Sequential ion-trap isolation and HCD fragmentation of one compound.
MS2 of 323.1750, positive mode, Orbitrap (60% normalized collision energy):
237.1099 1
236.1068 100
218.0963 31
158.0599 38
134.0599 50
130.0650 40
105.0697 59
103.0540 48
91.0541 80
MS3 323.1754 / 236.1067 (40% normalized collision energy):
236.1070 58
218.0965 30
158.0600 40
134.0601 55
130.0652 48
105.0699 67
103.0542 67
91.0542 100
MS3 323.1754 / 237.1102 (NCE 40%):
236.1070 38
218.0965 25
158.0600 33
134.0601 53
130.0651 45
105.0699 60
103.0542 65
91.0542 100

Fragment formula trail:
C20H23N2O2+, minus C4H9NO gives C16H14NO+
Adduct	[M+H]+
Formula	C20H22N2O2
Class	Carboxylic acids and derivatives / Amino acids, peptides, and analogues
Smiles	CC(C)NC(=O)C(Cc1ccccc1)N1Cc2ccccc2C1=O
